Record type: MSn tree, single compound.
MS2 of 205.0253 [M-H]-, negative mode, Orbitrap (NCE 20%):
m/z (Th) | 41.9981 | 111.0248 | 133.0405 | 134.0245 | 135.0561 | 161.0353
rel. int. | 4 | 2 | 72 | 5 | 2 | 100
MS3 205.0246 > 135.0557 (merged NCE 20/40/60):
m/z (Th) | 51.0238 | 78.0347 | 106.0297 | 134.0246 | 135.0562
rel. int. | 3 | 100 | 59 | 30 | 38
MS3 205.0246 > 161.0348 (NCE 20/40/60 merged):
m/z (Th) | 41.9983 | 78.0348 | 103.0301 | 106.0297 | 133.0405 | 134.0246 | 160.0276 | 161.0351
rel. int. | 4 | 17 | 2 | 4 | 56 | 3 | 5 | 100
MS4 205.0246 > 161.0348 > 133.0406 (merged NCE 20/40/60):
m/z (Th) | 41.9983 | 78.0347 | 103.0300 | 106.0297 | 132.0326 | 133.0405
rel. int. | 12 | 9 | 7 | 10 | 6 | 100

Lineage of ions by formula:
C9H5N2O4- -(CO2)-> C8H5N2O2- -(CO)-> C7H5N2O-
What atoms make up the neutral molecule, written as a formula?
C9H6N2O4
Inferred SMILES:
O=C(O)CN1C(=O)c2ccncc2C1=O
